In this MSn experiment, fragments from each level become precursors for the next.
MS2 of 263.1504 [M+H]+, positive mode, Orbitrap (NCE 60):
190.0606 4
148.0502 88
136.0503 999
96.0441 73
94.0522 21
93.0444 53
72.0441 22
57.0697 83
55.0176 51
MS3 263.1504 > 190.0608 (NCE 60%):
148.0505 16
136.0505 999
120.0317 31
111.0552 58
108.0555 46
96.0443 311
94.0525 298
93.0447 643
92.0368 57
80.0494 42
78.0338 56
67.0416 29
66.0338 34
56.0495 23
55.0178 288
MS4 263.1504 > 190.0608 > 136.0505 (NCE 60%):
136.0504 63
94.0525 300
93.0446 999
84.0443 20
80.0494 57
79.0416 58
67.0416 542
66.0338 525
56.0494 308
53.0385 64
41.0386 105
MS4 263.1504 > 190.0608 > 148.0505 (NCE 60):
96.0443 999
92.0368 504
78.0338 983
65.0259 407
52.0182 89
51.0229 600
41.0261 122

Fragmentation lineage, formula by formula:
C13H19N4O2+ -(C4H11N)-> C9H8N3O2+ -(C3H2O)-> C6H6N3O+
C13H19N4O2+ -(C4H11N)-> C9H8N3O2+ -(C2H2O)-> C7H6N3O+
Q: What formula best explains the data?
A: C13H18N4O2
Q: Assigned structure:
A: CC(C)(C)NC(=O)CCn1nc2ccccn2c1=O
